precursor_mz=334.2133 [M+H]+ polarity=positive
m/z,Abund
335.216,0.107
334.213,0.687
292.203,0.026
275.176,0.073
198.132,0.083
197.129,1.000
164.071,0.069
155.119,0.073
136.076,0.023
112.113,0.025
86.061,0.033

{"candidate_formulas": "C18H27N3O3 (+2.3 ppm), C16H32NO4P (-2.6 ppm), C11H24FN9O2 (+7.0 ppm), C13H25F2N7O (-8.5 ppm), C15H28F5NO (-9.2 ppm); 18 CHNOPSFCl formulas within 10 ppm", "formula": "C18H27N3O3", "fragments": "275.176 C16H23N2O2+; 197.129 C10H17N2O2+; 164.071 C9H10NO2+; 155.119 C8H15N2O+; 86.061 C4H8NO+", "smiles": "CC(=O)NC(C)C1CCN(C(=O)c2oc(CC3CC3)nc2C)CC1", "instrument": "Bruker timsTOF Pro 2", "collision_energy": "20 eV", "ccs": "181.1"}
